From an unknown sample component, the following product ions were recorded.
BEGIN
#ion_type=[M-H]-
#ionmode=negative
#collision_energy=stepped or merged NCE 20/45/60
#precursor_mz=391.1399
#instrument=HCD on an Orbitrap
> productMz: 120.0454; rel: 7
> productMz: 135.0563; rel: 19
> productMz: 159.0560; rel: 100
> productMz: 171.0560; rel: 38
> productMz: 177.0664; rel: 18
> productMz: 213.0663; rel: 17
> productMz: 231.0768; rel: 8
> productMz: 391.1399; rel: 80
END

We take [M-H]-, so the intact neutral weighs 391.1399 + 1.0073 = 392.1472 Da.
There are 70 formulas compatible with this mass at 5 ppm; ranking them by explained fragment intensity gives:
C15H21N8O3P -0.6 ppm, 100%
C14H17FN10O3 +0.7 ppm, 100%
C21H20N4O4 -3.3 ppm, 100%
Coverage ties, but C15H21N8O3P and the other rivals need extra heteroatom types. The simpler C21H20N4O4 is right (-3.3 ppm; RDBE 14).
Working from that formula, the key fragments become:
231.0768 C12H11N2O3-, loss of C9H8N2O
213.0663 C12H9N2O2-, loss of C9H10N2O2
177.0664 C9H9N2O2-, loss of C12H10N2O2
171.0560 C10H7N2O-, loss of C11H12N2O3
159.0560 C9H7N2O-, loss of C12H12N2O3
135.0563 C7H7N2O-, loss of C14H12N2O3
120.0454 C7H6NO-, loss of C14H13N3O3
Fragment-to-structure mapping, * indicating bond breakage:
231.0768 *CCC(=O)Nc1ccc2c(c1)OCC(=O)N2C
213.0663 *C(=O)CCCc1nc(=O)c2ccccc2[nH]1
177.0664 *Nc1ccc2c(c1)OCC(=O)N2C
171.0560 *CCc1nc(=O)c2ccccc2[nH]1
ID: CN1C(=O)COc2cc(NC(=O)CCCc3nc(=O)c4ccccc4[nH]3)ccc21  FORMULA: C21H20N4O4
